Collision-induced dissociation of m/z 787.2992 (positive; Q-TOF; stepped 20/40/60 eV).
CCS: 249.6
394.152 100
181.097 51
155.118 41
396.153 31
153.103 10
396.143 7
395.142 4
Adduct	[2M+H]+
Neutral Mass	393.1455
Formula	C19H24ClN3O4
Fragments	181.097 C9H13N2O2+, 155.118 C8H15N2O+, 153.103 C8H13N2O+
Smiles	CN1CC2C(CCCN2C(=O)NCCc2cc(Cl)c3c(c2)OCCO3)C1=O
